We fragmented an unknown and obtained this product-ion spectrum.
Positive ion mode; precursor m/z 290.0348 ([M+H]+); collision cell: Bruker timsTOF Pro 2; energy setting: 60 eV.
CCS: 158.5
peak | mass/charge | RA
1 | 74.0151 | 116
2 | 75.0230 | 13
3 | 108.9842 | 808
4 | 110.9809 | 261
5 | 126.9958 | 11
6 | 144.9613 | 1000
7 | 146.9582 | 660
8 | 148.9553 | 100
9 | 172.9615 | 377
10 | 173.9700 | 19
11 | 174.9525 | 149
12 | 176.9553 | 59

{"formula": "C12H13Cl2NO3", "smiles": "CC(C)C(NC(=O)c1ccc(Cl)cc1Cl)C(=O)O"}
